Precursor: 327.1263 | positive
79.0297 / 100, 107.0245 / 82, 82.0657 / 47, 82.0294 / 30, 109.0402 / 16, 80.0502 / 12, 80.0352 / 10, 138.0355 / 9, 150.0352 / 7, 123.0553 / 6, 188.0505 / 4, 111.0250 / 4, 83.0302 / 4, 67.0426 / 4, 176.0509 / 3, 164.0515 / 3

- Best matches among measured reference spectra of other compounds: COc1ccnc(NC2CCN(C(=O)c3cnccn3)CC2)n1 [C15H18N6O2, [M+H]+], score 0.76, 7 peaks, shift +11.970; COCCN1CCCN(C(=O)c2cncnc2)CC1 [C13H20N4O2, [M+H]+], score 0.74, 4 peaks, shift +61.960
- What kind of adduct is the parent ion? [M+H]+
- Calculate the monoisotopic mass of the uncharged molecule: 326.1179
- Formulas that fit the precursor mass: C9H19F5N4OS (-2.9 ppm), C17H15FN4O2 (+3.4 ppm), C17H24ClO2P (-3.7 ppm), C9H20ClFN8S (-4.3 ppm), C15H25Cl2FO2 (-7.8 ppm); 54 CHNOPSFCl formulas within 10 ppm
- What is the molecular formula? C17H15FN4O2
- Groups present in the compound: amide; benzene ring; piperidine; pyrimidine; aryl fluoride
- Best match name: 6-fluoro-3-[1-(pyrimidine-5-carbonyl)piperidin-4-yl]-1,2-benzoxazole
- Translate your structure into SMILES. C1(c2noc3cc(F)ccc23)CCN(C(=O)c2cncnc2)CC1
- Which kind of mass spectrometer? Bruker timsTOF Pro 2
- Energy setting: 60 eV
- Collision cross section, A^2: 177.5
